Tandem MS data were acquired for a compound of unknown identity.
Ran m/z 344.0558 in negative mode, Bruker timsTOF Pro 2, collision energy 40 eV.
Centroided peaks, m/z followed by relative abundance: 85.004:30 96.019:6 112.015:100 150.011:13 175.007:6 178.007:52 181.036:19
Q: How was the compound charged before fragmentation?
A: [M-H]-
Q: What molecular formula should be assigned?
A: C15H12ClN5O3
Q: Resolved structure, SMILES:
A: O=C(c1n[nH]cc1[N+](=O)[O-])N1CCn2c(cc3cc(Cl)ccc32)C1
